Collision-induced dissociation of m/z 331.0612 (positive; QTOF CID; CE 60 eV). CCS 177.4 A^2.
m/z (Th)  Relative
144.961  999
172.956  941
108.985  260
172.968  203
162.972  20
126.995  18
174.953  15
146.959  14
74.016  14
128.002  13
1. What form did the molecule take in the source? [M+H]+
2. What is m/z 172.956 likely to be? C7H3Cl2O+
3. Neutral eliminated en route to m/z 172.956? C7H14N2O2
4. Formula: C14H16Cl2N2O3
5. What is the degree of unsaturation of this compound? 7
6. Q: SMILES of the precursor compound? O=C(O)CCN1CCN(C(=O)c2ccc(Cl)cc2Cl)CC1
